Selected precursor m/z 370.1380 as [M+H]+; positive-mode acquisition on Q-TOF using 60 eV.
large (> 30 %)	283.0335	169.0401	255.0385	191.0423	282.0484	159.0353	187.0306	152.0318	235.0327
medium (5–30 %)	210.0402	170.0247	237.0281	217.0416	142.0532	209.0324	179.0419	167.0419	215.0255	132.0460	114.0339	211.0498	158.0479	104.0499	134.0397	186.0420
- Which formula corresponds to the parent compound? C17H18F3N3O3
- Structural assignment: CCN(C(=O)c1ccc(-n2ncc(C(=O)O)c2C(F)(F)F)cc1)C(C)C
